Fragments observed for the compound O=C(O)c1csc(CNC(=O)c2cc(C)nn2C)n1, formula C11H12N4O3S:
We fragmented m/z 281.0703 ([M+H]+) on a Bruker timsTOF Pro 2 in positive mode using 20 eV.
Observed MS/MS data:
tall (>30%): 123.0563 | medium (5-30%): 141.0123; 141.9962; 263.0599; 281.0709 | short (<5%): 97.0770; 109.0406; 126.0010; 152.0825
